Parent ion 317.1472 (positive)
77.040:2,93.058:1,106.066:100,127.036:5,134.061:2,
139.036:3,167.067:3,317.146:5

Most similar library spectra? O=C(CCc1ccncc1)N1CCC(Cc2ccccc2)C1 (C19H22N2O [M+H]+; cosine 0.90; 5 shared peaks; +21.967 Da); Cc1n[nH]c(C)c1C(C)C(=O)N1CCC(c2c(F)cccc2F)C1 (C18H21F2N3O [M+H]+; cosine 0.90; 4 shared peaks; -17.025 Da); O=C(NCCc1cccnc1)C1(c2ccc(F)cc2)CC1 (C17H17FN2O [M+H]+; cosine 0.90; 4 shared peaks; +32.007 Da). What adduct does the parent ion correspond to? [M+H]+. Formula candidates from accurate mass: C13H24N4OS2 (+2.4 ppm), C18H18F2N2O (+3.8 ppm), C12H21ClN6O2 (-4.8 ppm), C11H15F3N8 (+8.7 ppm), C17H26ClFS (-9.0 ppm); 42 CHNOPSFCl formulas within 10 ppm. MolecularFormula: C18H18F2N2O. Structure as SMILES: O=C(CCc1ccncc1)NCC1(c2ccc(F)cc2F)CC1. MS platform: Bruker timsTOF Pro 2. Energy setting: 40 eV.
